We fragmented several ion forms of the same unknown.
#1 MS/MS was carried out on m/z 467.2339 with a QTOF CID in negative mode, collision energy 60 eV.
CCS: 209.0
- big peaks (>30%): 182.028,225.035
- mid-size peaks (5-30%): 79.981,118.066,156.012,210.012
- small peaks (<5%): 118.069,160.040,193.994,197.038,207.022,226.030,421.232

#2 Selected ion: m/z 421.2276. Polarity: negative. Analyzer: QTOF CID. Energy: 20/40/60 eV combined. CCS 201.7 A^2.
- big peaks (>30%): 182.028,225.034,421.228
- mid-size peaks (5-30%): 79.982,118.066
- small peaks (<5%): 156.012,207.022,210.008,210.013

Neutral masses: 422.2357 from 467.2339 as [M+HCOO]-; 422.2349 from 421.2276 as [M-H]-.
What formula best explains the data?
C21H34N4O3S
Assigned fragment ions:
from the [M+HCOO]- precursor, 197.038 C8H9N2O2S-; 182.028 C8H8NO2S-; 156.012 C6H6NO2S-; 118.066 C8H8N-; 79.981 H2NO2S-
Report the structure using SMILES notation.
CC(NC(=O)N1CCCN(CC2CCCCC2)CC1)c1cccc(S(N)(=O)=O)c1
